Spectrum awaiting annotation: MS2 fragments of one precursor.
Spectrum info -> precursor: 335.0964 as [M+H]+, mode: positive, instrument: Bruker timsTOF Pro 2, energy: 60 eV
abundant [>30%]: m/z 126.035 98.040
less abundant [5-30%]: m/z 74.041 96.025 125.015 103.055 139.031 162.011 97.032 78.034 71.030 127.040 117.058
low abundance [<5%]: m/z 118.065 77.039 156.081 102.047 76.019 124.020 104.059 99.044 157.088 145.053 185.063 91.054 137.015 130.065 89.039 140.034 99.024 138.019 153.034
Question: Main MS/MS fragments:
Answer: 126.035 C6H5FNO+; 98.040 C5H5FN+; 96.025 C5H3FN+
Question: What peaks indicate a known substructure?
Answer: 125.015 = chlorobenzyl
Question: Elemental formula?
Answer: C17H16ClFN2O2
Question: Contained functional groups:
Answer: amide, benzene ring, pyridine, morpholine, aryl fluoride, aryl chloride
Question: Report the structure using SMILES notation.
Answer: C1OC(c2ccccc2Cl)CN(C(=O)c2cncc(F)c2)C1C
Question: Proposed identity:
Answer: 2-(2-chlorophenyl)-4-(5-fluoropyridine-3-carbonyl)-5-methylmorpholine
